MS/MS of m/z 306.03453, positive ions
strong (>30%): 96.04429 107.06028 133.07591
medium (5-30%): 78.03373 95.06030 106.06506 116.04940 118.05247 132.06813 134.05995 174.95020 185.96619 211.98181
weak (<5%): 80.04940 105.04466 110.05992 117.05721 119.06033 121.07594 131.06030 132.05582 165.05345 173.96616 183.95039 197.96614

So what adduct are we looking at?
[M+H]+
Exact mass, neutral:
305.0276
Chemical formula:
C12H12BrN5
Formula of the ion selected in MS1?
C12H13BrN5+
Label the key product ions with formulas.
211.98181 C7H7BrN3+, 133.07591 C8H9N2+, 107.06028 C6H7N2+
Top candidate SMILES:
c1nc(NC2CN(c3ccccn3)C2)ncc1Br
Proper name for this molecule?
5-bromo-n-[1-(pyridin-2-yl)azetidin-3-yl]pyrimidin-2-amine
MS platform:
Orbitrap ID-X
CE:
NCE 60
